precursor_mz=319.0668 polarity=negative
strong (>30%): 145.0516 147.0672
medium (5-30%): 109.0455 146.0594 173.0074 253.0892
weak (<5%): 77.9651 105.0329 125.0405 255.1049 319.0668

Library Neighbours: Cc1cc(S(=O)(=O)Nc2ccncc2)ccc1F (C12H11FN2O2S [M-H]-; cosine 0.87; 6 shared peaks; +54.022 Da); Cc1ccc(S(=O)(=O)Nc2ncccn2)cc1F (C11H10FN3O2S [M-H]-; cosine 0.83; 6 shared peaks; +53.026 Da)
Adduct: [M-H]-
Neutral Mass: 320.0743
Candidate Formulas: C10H18F2O7S (-0.2 ppm), C14H13FN4O2S (-0.8 ppm), C9H13F5N4OS (+3.3 ppm), C9H16N6O3S2 (+4.8 ppm); 38 CHNOPSFCl formulas within 5 ppm
Formula: C14H13FN4O2S
Fragments: 173.0074 C7H6FO2S-, 147.0672 C7H7N4-, 146.0594 C7H6N4-, 145.0516 C7H5N4-, 109.0455 C7H6F-
Smiles: n1c(C)nn2cccc(NS(=O)(=O)c3ccc(F)c(C)c3)c12
Name: 4-FLUORO-3-METHYL-N-{2-METHYL-[1,2,4]TRIAZOLO[1,5-A]PYRIDIN-8-YL}BENZENE-1-SULFONAMIDE
Instrument: Orbitrap ID-X
Collision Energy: NCE 60
